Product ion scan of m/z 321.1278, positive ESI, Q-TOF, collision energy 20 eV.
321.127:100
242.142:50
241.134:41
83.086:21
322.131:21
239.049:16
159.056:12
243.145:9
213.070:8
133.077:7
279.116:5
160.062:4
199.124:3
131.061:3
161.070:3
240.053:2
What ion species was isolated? [M+H]+. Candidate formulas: C11H23F2O6P (+1.5 ppm), C8H22ClFN6O2S (+2.4 ppm), C16H20N2O3S (+3.3 ppm), C13H24ClF3OS (+5.2 ppm), C21H20OS (-9.3 ppm); 56 CHNOPSFCl formulas within 10 ppm. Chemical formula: C16H20N2O3S. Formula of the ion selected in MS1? C16H21N2O3S+. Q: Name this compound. 2-(cyclopent-2-en-1-yl)-N-(1-methanesulfonyl-2,3-dihydro-1H-indol-4-yl)acetamide. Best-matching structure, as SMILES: CS(=O)(=O)N1CCc2c(NC(=O)CC3C=CCC3)cccc21.
